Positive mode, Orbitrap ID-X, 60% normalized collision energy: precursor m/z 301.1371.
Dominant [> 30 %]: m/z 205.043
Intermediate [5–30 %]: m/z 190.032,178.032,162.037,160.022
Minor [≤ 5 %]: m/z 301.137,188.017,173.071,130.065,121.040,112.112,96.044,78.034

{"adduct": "[M+H]+", "neutral_mass": "300.1296", "precursor_ion": "C17H21N2OS+", "fragments": "205.043 C10H9N2OS+; 190.032 C10H8NOS+; 162.037 C9H8NS+", "formula": "C17H20N2OS", "rdbe": "9", "groups": "amide, pyridine, thiophene", "smiles": "O=C(NC1CCCCCC1)c1ccc(-c2ccsc2)nc1"}
